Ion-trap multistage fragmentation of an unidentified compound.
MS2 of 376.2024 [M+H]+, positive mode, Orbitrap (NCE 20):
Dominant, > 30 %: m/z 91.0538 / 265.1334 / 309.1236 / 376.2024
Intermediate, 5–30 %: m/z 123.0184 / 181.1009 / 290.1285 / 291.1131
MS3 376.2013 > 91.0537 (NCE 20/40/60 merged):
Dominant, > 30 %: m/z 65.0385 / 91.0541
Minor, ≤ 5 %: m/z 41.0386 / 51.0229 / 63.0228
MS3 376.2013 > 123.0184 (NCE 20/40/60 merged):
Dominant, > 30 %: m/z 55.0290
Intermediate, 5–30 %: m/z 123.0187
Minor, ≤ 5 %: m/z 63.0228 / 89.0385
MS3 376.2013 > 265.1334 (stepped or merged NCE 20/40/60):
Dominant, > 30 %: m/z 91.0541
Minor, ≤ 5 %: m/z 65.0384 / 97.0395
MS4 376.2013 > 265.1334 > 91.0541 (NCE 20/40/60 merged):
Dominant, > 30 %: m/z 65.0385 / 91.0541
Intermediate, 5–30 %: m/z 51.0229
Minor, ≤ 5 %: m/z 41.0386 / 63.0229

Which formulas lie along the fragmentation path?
C23H26N3O2+ -(C16H19N3O2)-> C7H7+
C23H26N3O2+ -(C6H9NO)-> C17H17N2O+ -(C10H10N2O)-> C7H7+
Determine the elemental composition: C23H25N3O2
Please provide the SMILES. O=C(NC1CCCC1)c1cn(Cc2ccccc2)nc1OCc1ccccc1
